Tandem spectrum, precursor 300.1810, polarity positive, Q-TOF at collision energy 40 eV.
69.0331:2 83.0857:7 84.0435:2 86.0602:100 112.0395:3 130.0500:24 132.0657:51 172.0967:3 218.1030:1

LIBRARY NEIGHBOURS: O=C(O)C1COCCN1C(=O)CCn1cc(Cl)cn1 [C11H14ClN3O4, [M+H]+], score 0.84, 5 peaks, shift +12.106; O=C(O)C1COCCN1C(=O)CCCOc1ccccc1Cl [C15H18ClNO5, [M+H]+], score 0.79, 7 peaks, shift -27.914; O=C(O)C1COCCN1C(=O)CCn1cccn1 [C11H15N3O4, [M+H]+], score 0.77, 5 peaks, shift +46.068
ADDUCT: [M+H]+
FORMULA: C15H25NO5
FRAGMENTS: 172.0967 C8H14NO3+, 132.0657 C5H10NO3+, 130.0500 C5H8NO3+, 86.0602 C4H8NO+, 83.0857 C6H11+
RDBE: 4
GROUPS: carboxylic acid; amide; morpholine
SMILES: CCC(OC1CCCCC1)C(=O)N1CCOC(C(=O)O)C1
NAME: 4-[2-(cyclohexyloxy)butanoyl]morpholine-2-carboxylic acid
